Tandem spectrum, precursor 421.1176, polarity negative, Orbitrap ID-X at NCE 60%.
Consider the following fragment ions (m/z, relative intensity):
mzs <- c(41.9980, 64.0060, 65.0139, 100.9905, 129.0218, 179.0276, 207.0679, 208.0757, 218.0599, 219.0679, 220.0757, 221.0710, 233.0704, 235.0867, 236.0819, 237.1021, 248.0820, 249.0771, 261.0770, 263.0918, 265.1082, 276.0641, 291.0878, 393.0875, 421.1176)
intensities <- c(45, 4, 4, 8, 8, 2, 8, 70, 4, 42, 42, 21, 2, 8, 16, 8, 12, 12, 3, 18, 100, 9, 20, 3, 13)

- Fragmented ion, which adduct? [M-H]-
- Assigned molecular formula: C21H19ClN6O2
- Any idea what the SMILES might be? CCn1cc(Cl)c(C(=O)N2CCc3c(nc4cc(-c5ccccc5)[nH]n4c3=O)C2)n1
